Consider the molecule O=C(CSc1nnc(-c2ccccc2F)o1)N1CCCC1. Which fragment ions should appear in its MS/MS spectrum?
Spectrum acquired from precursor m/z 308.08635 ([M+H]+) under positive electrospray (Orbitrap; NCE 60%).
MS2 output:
55.05395  29 "C4H7+"
70.06475  50 "C4H8N+"
72.08040  58 "C4H10N+"
98.05963  43 "C5H8NO+"
102.03678  100 "C4H8NS+"
116.05246  86 "C5H10NS+"
123.02363  88
144.04742  47 "C6H10NOS+"
